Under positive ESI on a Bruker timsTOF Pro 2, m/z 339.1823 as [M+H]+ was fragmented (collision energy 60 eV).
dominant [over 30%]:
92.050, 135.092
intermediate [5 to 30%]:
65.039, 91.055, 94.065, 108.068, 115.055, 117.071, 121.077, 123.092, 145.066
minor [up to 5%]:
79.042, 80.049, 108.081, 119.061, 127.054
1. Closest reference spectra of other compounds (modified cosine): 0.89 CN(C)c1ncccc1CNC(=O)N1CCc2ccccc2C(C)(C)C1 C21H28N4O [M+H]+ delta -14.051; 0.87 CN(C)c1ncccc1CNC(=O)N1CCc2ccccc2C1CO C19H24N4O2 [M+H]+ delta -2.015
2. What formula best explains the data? C19H22N4O2
3. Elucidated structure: CC(NC(=O)NCc1cccnc1N(C)C)c1cc2ccccc2o1
